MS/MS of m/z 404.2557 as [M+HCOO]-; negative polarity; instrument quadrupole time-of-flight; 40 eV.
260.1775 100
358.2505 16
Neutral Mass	359.2573
Formula	C21H33N3O2
Smiles	CC(NC(=O)CNC(=O)CC(C)(C)C)C1CCN(Cc2ccccc2)C1
